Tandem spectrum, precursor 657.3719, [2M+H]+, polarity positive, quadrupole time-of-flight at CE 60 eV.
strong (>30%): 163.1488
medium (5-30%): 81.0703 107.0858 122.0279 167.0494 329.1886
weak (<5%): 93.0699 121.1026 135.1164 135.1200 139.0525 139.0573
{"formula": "C16H28N2O3S", "fragments": "163.1488 C12H19+; 122.0279 C3H8NO2S+; 81.0703 C6H9+", "smiles": "CC(NS(C)(=O)=O)C(=O)NC(C)C12CC3CC(CC(C3)C1)C2", "name": "N-[1-(adamantan-1-yl)ethyl]-2-methanesulfonamidopropanamide"}
